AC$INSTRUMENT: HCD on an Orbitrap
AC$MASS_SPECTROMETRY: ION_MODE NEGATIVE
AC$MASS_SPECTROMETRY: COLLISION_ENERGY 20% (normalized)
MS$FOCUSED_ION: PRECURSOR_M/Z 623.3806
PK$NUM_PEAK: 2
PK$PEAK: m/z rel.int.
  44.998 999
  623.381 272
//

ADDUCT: [M+HCOO]-
NEUTRAL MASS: 578.3819
FORMULA: C33H54O8
FRAGMENTS: 44.998 CHO2-
CLASS: Lipids and lipid-like molecules / Steroids and steroid derivatives
NP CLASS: Terpenoids / Steroids
SMILES: CC1CCC2(OC1)OC1CC3C4CCC5CC(OC6OC(CO)C(O)C(O)C6O)CCC5(C)C4CCC3(C)C1C2C
NAME: TIMOSAPONIN A1
REPORTED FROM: Anemarrhena asphodeloides, Solanum melongena, among others
